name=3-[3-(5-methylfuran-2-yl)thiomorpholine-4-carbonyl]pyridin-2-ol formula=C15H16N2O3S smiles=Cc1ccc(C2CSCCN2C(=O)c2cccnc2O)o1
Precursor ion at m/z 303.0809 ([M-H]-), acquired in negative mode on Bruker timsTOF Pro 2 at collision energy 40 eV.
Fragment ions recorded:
strong (>30%): 94.0309 243.0781 136.0407 122.0619
medium (5-30%): 163.0505 137.0351 174.0559 81.0355 119.0269 119.0236 201.0665
weak (<5%): 80.0502 95.0505 93.0219 163.0556 201.0751
Ion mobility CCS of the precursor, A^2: 171.9
